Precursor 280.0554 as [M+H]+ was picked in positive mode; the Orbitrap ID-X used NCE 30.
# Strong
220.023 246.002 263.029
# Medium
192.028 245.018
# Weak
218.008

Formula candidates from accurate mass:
C12H7F6N (-0.5 ppm), C7H13F3NO5P (-0.8 ppm), C12H10FN3O2S (+1.2 ppm), C9H14ClF4NS (+3.4 ppm), C11H9N3O6 (-3.6 ppm); 19 CHNOPSFCl formulas within 5 ppm
Elemental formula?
C12H10FN3O2S
Structure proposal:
NC(=O)Nc1sc(-c2ccc(F)cc2)cc1C(N)=O
Name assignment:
TPCA-1
